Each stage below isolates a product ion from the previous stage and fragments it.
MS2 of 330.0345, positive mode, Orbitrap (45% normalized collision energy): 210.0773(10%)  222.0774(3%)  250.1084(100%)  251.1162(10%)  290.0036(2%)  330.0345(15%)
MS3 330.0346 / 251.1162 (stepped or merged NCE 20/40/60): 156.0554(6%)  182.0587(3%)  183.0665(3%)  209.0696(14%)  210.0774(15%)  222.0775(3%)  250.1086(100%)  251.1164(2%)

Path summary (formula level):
C14H13BrN5+, minus Br gives C14H13N5+
In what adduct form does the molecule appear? [M+H]+. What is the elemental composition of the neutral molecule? C14H12BrN5. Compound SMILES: Brc1ccccc1Nc1ncnc2c1ncn2C1CC1.
